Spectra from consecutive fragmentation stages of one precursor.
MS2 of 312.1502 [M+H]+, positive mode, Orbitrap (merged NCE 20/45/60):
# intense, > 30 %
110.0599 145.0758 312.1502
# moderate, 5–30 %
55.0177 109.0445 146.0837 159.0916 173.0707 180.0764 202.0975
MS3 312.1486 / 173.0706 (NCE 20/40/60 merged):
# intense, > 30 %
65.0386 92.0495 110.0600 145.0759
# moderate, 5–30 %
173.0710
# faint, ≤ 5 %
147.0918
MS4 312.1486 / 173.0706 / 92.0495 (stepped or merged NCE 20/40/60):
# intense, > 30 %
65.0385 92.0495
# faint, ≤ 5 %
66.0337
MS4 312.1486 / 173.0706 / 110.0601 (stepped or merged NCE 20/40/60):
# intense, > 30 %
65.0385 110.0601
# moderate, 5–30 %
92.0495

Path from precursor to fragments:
C18H19FN3O+, minus C8H10FN gives C10H9N2O+
{"formula": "C18H18FN3O", "smiles": "Cc1ccc2nc(C)c(C(=O)N(C)Cc3ccc(F)cc3)n2c1", "name": "N-(4-fluorobenzyl)-N,2,6-trimethylimidazo[1,2-a]pyridine-3-carboxamide"}
